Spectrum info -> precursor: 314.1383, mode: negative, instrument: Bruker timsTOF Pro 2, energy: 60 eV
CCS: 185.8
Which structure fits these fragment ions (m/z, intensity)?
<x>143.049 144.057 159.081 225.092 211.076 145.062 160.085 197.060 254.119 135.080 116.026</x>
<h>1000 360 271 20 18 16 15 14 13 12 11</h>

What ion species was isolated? [M-H]-
Which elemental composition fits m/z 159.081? C11H11O-
Determine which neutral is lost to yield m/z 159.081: C7H9NO3
What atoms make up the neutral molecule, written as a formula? C18H21NO4
Predicted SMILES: CC(C)c1ccc2occ(C(=O)N3CCC(C(=O)O)CC3)c2c1
